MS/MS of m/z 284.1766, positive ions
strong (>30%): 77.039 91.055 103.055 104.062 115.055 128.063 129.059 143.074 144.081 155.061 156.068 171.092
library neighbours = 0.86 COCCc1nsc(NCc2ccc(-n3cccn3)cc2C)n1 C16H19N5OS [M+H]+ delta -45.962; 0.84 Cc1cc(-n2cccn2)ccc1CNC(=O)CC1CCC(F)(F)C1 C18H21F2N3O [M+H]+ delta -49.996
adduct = [M+H]+
neutral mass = 283.1685
formula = C17H21N3O
precursor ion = C17H22N3O+
diagnostic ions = 91.055 = benzyl/tropylium, 77.039 = phenyl
smiles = Cc1cc(-n2cccn2)ccc1CNC(=O)C(C)C1CC1
instrument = Bruker timsTOF Pro 2
collision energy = 60 eV
ccs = 177.5
